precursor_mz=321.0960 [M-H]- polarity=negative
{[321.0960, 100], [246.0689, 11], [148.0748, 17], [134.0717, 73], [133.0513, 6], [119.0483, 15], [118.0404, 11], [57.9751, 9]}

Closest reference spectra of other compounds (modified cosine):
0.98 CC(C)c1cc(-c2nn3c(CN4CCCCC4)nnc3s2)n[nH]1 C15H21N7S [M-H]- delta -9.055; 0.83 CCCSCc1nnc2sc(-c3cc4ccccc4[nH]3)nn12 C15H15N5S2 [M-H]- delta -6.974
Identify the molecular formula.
C13H18N6S2
Which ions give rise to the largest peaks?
246.0689 C10H10N6S-
What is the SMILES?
CCCSCc1nnc2sc(-c3cc(C(C)C)[nH]n3)nn12
Instrument:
Orbitrap ID-X
CE:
merged NCE 20/45/60
